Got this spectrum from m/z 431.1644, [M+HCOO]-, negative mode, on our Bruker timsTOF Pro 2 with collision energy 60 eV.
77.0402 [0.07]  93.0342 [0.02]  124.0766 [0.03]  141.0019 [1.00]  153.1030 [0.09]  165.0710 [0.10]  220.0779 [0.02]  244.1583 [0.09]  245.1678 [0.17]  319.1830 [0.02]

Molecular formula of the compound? C21H26N2O3S
Substance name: 1-(1-{3-[(benzenesulfonyl)methyl]benzoyl}-3-methylpiperidin-2-yl)methanamine
Give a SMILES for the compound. N1(C(=O)c2cccc(CS(=O)(=O)c3ccccc3)c2)CCCC(C)C1CN
